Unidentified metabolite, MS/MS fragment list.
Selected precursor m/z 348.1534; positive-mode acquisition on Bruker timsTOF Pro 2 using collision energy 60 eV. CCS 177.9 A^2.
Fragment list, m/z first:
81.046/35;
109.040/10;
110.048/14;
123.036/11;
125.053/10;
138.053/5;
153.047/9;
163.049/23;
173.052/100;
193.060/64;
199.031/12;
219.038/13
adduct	[M+H]+
neutral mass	347.1457
precursor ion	C15H21F3N3O3+
fragments	219.038 C8H6F3N2O2+; 173.052 C7H7F2N2O+; 163.049 C6H6F3N2+
formula	C15H20F3N3O3
rdbe	6
groups	urea; pyridine; trifluoromethyl
name	1-[1-(oxan-4-yl)ethyl]-3-[2-oxo-1-(2,2,2-trifluoroethyl)-1,2-dihydropyridin-3-yl]urea
smiles	CC(NC(=O)Nc1cccn(CC(F)(F)F)c1=O)C1CCOCC1
